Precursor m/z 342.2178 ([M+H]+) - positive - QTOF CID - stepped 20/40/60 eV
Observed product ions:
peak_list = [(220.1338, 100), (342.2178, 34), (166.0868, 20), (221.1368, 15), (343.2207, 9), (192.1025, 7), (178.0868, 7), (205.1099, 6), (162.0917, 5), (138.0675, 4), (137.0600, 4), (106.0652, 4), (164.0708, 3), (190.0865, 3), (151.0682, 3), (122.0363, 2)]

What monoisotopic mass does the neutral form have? 341.2103
Can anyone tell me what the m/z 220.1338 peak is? C13H18NO2+
Identify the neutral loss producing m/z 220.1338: C7H10N2
State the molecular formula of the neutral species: C20H27N3O2
Degree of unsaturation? 9
Compound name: 1-(3,5-dimethoxyphenyl)-N-[1-(pyridin-2-yl)ethyl]piperidin-4-amine
Q: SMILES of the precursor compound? COc1cc(OC)cc(N2CCC(NC(C)c3ccccn3)CC2)c1
